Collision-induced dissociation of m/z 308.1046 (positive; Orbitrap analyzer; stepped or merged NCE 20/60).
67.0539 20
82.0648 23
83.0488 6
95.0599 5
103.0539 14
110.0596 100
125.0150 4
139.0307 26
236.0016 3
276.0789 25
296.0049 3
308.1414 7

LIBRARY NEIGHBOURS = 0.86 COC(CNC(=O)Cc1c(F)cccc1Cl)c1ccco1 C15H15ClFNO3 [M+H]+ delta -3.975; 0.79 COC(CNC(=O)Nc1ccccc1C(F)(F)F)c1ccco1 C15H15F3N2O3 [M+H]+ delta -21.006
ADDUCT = [M+H]+
NEUTRAL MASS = 307.0975
CANDIDATE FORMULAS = C15H18NO4P (-0.1 ppm), C16H18ClNO3 (-0.6 ppm), C8H18N7O2PS (-2.3 ppm); 25 CHNOPSFCl formulas within 5 ppm
FORMULA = C16H18ClNO3
FRAGMENTS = 276.0789 C15H15ClNO2+; 139.0307 C8H8Cl+; 125.0150 C7H6Cl+; 110.0596 C6H8NO+; 103.0539 C8H7+; 83.0488 C5H7O+; 82.0648 C5H8N+; 67.0539 C5H7+
SMILES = COC(CNC(=O)CCc1cccc(Cl)c1)c1ccco1
